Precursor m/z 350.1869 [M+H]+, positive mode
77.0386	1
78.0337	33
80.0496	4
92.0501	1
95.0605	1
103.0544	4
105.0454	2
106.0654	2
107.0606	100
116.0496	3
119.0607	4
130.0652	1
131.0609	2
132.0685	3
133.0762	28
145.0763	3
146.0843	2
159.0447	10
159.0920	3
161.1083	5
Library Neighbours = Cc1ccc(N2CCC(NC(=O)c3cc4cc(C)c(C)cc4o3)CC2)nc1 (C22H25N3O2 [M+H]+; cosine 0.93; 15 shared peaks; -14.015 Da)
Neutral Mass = 349.1790
Candidate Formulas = C21H23N3O2 (+1.7 ppm), C18H27ClF3N (+3.5 ppm), C16H23F4N3O (+5.4 ppm), C13H28ClN7S (-5.5 ppm), C19H22F3N3 (+8.7 ppm); 41 CHNOPSFCl formulas within 10 ppm
Formula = C21H23N3O2
Precursor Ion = C21H24N3O2+
Fragments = 133.0762 C8H9N2+; 107.0606 C6H7N2+; 78.0337 C5H4N+
Rdbe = 12
Smiles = c12ccccc1c(C)c(C(=O)N(C)C1CCN(c3ccccn3)CC1)o2
Instrument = Bruker timsTOF Pro 2
Collision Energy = 60 eV
Ccs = 187.6
